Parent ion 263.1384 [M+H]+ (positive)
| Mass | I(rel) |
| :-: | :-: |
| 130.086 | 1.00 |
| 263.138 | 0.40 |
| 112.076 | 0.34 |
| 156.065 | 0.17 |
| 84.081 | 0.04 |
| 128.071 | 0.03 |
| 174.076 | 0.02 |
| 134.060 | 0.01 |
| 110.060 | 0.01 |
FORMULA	C14H18N2O3
FRAGMENTS	156.065 C7H10NO3+, 130.086 C6H12NO2+, 128.071 C6H10NO2+, 112.076 C6H10NO+, 84.081 C5H10N+
RDBE	7
SMILES	Cc1cccc(NC(=O)N2CCC(C(=O)O)CC2)c1
INSTRUMENT	Orbitrap ID-X
COLLISION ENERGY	NCE 20
